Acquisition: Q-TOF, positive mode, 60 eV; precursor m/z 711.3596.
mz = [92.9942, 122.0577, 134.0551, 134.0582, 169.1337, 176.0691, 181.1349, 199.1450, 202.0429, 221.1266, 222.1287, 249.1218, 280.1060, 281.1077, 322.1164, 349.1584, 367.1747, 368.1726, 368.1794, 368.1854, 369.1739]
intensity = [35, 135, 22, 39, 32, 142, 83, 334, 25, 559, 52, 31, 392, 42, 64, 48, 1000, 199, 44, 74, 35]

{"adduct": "[2M+Na]+", "neutral_mass": "344.1848", "formula": "C18H24N4O3", "rdbe": "9", "groups": "amide; alcohol; tertiary amine; benzene ring; piperidine", "smiles": "CN(C)C(=O)CC1(O)CCCN(Cc2nc(-c3ccccc3)no2)C1"}
